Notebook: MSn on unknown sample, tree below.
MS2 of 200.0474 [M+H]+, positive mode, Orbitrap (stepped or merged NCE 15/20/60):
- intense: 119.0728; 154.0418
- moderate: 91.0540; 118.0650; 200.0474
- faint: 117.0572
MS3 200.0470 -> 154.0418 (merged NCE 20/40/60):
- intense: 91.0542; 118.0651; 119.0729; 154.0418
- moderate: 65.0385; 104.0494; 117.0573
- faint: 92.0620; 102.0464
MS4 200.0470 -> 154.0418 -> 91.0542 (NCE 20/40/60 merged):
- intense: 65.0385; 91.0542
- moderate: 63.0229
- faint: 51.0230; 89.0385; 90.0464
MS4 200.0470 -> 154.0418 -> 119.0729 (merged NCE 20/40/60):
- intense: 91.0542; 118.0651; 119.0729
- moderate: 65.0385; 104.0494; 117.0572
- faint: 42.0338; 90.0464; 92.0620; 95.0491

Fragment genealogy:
C9H11ClNO2+ -(CH2O2)-> C8H9ClN+ -(CH2ClN)-> C7H7+
C9H11ClNO2+ -(CH2O2)-> C8H9ClN+ -(Cl)-> C8H9N+
1. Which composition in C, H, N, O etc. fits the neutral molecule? C9H10ClNO2
2. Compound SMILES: NC(Cc1ccccc1Cl)C(=O)O
